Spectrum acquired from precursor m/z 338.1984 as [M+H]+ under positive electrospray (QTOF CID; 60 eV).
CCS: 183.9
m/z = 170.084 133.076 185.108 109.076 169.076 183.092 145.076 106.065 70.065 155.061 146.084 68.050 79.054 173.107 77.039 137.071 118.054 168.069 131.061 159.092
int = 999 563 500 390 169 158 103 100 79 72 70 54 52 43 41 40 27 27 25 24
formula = C19H23N5O
fragments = 185.108 C12H13N2+; 170.084 C11H10N2+; 133.076 C8H9N2+
smiles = Cc1ccc2[nH]c(C3CCCN3C(=O)Cc3c(C)n[nH]c3C)nc2c1
name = 2-(3,5-dimethyl-1H-pyrazol-4-yl)-1-[2-(5-methyl-1H-1,3-benzodiazol-2-yl)pyrrolidin-1-yl]ethan-1-one
